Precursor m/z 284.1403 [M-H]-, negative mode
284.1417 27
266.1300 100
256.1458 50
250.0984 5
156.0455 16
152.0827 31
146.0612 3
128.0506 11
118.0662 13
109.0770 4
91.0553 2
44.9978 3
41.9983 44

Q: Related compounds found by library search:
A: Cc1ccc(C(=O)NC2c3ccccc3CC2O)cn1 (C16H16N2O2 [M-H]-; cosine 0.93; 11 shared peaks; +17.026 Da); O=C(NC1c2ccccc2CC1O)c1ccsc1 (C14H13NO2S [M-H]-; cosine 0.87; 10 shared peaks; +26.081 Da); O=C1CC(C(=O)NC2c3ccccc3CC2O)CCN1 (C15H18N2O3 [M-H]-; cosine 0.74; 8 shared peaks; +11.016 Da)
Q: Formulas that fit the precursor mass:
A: C16H19N3O2 (-0.5 ppm), C8H21ClFN7O (-1.5 ppm), C11H20ClN7 (+2.5 ppm), C13H20FN3O3 (-4.5 ppm); 12 CHNOPSFCl formulas within 5 ppm
Q: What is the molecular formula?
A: C16H19N3O2
Q: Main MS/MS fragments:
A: 266.1300 C16H16N3O-; 256.1458 C15H18N3O-; 156.0455 C10H6NO-; 152.0827 C7H10N3O-; 41.9983 CNO-
Q: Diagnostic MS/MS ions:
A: 41.9983 = cyanate
Q: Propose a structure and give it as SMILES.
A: CCc1nn(C)cc1C(=O)NC1c2ccccc2CC1O
Q: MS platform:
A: Orbitrap ID-X, MSn scans merged into one pseudo-MS2
Q: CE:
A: NCE 20/30/40/60 merged
